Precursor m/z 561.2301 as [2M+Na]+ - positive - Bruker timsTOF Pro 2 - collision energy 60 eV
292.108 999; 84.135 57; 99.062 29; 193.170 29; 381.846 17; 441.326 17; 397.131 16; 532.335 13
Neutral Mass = 269.1198
Formula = C12H19N3O2S
